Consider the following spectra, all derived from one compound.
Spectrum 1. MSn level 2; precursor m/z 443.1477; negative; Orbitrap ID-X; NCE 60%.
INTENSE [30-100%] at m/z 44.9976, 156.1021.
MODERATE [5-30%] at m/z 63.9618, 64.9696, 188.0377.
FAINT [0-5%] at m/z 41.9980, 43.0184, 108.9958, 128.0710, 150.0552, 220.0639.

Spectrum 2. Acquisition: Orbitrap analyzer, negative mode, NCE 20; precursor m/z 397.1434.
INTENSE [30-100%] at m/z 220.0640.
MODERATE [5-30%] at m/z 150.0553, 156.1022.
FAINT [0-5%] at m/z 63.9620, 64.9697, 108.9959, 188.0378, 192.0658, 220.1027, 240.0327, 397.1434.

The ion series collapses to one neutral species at 398.1495 from 443.1477 as [M+HCOO]-; 398.1507 from 397.1434 as [M-H]-.
1. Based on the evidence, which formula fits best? C18H26N2O6S
2. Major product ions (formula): from the [M-H]- precursor, 220.0640 C8H14NO4S-; 156.1022 C8H14NO2-; 150.0553 C8H8NO2-; 64.9697 HO2S-
3. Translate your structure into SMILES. CCOC(=O)C1CCN(S(=O)(=O)CCNC(=O)c2ccc(OC)cc2)CC1
